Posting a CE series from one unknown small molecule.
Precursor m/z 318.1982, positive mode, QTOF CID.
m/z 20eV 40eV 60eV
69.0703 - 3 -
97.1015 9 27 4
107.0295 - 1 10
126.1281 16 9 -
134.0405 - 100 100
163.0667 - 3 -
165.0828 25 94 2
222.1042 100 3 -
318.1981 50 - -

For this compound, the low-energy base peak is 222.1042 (C11H13FN3O+) and the high-energy base peak is 134.0405 (C8H5FN+).
ADDUCT	[M+H]+
FORMULA	C18H24FN3O
SMILES	CC1CCCCC1NCC(=O)N(C)Cc1cc(C#N)ccc1F
NAME	N-[(5-cyano-2-fluorophenyl)methyl]-N-methyl-2-[(2-methylcyclohexyl)amino]acetamide
